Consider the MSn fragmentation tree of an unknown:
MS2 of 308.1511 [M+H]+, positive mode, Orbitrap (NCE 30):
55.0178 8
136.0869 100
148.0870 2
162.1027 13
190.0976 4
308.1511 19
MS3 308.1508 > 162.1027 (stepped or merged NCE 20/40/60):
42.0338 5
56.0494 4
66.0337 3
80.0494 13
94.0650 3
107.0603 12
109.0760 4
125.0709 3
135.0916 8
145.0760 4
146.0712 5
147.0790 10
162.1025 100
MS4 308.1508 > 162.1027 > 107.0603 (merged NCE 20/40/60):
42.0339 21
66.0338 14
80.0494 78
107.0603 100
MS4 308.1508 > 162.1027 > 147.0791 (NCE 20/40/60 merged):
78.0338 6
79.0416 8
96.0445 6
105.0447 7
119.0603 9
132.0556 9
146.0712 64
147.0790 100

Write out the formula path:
C17H18N5O+ -(C8H6N2O)-> C9H12N3+ -(C3H5N)-> C6H7N2+
C17H18N5O+ -(C8H6N2O)-> C9H12N3+ -(CH3)-> C8H9N3+
FORMULA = C17H17N5O
SMILES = Cc1cnc(C)c(N2CC(c3nc(-c4ccccc4)no3)C2)n1
